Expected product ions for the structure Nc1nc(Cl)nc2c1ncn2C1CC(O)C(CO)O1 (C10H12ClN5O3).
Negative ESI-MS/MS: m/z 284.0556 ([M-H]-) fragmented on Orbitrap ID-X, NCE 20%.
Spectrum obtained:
strong (>30%): 248.078 284.055
medium (5-30%): 132.031 168.008
